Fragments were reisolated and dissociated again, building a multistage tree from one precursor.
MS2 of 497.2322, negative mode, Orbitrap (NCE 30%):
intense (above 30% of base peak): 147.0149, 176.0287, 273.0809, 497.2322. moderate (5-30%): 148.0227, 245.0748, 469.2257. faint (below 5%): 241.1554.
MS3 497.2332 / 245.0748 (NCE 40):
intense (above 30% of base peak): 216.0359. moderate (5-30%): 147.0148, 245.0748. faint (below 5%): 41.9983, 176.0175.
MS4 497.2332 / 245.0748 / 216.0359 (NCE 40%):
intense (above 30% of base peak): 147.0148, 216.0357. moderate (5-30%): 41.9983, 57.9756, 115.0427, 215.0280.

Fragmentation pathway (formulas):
C25H33N6O3S-, minus C12H20N4O2 gives C13H13N2OS-, minus C2H5 gives C11H8N2OS-
Which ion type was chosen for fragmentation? [M-H]-. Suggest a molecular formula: C25H34N6O3S. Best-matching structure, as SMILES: CNC(C)C(=O)NC(C(=O)N1CCCC1C(=O)Nc1snnc1-c1ccccc1)C1CCCCC1.
